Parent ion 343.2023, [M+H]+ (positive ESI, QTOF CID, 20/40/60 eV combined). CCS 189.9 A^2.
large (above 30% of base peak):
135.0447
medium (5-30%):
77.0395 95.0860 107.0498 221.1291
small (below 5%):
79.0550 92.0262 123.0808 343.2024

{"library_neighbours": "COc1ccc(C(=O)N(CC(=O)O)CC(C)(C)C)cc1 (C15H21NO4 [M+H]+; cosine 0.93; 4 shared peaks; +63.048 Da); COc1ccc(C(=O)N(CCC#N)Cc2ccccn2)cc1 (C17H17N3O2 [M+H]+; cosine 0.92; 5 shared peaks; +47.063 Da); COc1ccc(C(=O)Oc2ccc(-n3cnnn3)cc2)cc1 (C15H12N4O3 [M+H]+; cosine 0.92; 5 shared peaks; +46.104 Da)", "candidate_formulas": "C14H32Cl2N4O (-0.9 ppm), C12H28ClFN6O2 (+1.1 ppm), C20H26N2O3 (+2.0 ppm), C17H27F5O (-9.3 ppm), C10H30N8OS2 (-9.9 ppm); 40 CHNOPSFCl formulas within 10 ppm", "formula": "C20H26N2O3", "fragments": "221.1291 C12H17N2O2+; 135.0447 C8H7O2+; 107.0498 C7H7O+; 95.0860 C7H11+; 77.0395 C6H5+", "rdbe": "9", "groups": "amide; methoxy; benzene ring; piperazine", "smiles": "COc1ccc(C(=O)N2CCN(C(=O)CC3=CCCCC3)CC2)cc1"}
